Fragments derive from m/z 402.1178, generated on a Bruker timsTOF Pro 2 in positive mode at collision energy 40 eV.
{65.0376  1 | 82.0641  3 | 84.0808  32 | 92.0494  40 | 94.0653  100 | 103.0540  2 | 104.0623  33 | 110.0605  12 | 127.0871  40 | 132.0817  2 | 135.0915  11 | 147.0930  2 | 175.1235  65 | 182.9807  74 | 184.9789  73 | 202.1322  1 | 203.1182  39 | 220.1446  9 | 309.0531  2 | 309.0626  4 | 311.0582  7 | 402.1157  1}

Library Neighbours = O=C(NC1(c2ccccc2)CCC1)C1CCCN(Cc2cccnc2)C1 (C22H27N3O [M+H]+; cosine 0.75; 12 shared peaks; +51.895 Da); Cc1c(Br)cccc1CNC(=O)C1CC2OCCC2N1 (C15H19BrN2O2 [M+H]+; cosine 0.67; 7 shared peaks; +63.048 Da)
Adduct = [M+H]+
Formula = C20H24BrN3O
Precursor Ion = C20H25BrN3O+
Fragments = 203.1182 C12H15N2O+, 182.9807 C8H8Br+, 175.1235 C11H15N2+, 127.0871 C6H11N2O+, 104.0623 C8H8+, 94.0653 C6H8N+, 92.0494 C6H6N+, 84.0808 C5H10N+
Smiles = c1(C(C)NC(=O)C2CCCN(Cc3cccnc3)C2)ccc(Br)cc1
